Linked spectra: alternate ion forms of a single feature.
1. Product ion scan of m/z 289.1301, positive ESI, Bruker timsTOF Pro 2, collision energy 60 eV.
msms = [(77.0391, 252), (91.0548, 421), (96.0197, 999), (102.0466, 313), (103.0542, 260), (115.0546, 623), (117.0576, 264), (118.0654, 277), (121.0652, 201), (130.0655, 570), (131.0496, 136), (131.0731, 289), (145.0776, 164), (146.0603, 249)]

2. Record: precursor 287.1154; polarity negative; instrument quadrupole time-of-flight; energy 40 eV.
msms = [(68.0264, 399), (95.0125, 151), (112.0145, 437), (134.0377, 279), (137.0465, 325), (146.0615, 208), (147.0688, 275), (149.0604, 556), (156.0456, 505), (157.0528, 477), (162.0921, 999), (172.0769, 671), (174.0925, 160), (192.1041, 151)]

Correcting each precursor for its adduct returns 288.1228 from 289.1301 as [M+H]+; 288.1227 from 287.1154 as [M-H]-.
formula: C14H16N4O3
fragments: from the [M+H]+ precursor, 130.0655 C9H8N+, 115.0546 C9H7+, 102.0466 C8H6+, 96.0197 C3H2N3O+, 91.0548 C7H7+
smiles: COc1cccc(C2CN(C(=O)c3c[nH]nn3)CCO2)c1
